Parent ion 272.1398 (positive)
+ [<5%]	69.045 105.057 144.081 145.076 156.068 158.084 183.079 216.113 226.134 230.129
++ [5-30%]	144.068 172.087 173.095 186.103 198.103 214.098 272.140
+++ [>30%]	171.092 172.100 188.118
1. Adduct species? [M+H]+
2. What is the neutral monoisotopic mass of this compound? 271.1321
3. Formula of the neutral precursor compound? C15H17N3O2
4. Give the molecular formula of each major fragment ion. 198.103 C12H12N3+, 188.118 C11H14N3+, 186.103 C11H12N3+, 173.095 C10H11N3+, 172.100 C11H12N2+, 172.087 C10H10N3+, 171.092 C11H11N2+, 144.068 C9H8N2+
5. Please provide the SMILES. CC(NC(=O)C1(O)CC1)c1ccc(-n2ccnc2)cc1
6. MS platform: Orbitrap ID-X
7. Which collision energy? NCE 45
